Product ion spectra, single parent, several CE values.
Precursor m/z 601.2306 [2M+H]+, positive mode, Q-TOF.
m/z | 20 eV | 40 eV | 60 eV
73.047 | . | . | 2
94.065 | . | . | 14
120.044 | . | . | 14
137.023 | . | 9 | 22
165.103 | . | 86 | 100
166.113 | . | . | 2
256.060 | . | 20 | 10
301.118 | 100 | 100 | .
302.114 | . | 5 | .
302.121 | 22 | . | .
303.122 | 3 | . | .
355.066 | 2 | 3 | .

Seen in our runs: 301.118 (C16H17N2O4+) tops the low-energy scan, 165.103 (C9H13N2O+) tops the high-energy scan.
FRAGMENTS: 301.118 C16H17N2O4+; 256.060 C14H10NO4+; 165.103 C9H13N2O+; 137.023 C7H5O3+; 120.044 C7H6NO+; 94.065 C6H8N+
FORMULA: C16H16N2O4
NAME: N-[3-(ethylcarbamoyl)phenyl]-2,6-dihydroxybenzamide
SMILES: CCNC(=O)c1cccc(NC(=O)c2c(O)cccc2O)c1
